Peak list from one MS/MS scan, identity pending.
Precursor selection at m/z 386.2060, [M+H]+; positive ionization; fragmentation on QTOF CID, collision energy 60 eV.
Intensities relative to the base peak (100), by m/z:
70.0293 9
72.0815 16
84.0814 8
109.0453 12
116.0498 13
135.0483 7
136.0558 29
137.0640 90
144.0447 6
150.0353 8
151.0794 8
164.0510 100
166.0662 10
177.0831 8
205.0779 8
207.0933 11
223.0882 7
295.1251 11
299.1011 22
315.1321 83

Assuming [M+H]+, subtracting the adduct gives 386.2060 - 1.0073 = 385.1987 Da for the neutral.
formula_candidates=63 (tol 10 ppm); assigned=C19H26F3N3O2; error=+2.6 ppm; rdbe=7
Top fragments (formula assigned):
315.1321 C15H18F3N2O2+, loss of C4H9N
299.1011 C14H14F3N2O2+, loss of C5H13N
164.0510 C9H7FNO+, loss of C10H20F2N2O
137.0640 C8H8FN+, loss of C11H19F2N2O2
136.0558 C8H7FN+, loss of C11H20F2N2O2
With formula C19H26F3N3O2, the structure that explains the spectrum is O=C(c1ccc(N2CCN(CC)CC2)c(F)c1)N1CCOCC1CC(F)F.
